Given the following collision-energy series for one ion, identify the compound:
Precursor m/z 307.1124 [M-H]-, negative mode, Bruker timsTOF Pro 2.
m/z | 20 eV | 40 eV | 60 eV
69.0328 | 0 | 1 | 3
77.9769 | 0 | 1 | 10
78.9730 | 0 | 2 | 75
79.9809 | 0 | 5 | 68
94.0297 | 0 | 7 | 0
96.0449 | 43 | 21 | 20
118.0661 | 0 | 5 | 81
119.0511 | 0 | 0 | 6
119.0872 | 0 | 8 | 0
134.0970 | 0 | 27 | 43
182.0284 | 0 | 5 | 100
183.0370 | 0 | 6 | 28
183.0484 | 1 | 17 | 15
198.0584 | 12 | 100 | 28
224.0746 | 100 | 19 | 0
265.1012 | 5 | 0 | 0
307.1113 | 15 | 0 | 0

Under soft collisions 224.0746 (C11H14NO2S-) leads; under hard collisions 182.0284 (C8H8NO2S-) leads.
- Formula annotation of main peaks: 224.0746 C11H14NO2S-; 198.0584 C9H12NO2S-; 183.0484 C9H11O2S-; 183.0370 C8H9NO2S-; 182.0284 C8H8NO2S-; 96.0449 C5H6NO-; 79.9809 H2NO2S-; 78.9730 HNO2S-
- So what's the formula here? C15H20N2O3S
- Which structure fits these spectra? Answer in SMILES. C#CCNC(=O)CCNS(=O)(=O)c1ccc(C(C)C)cc1
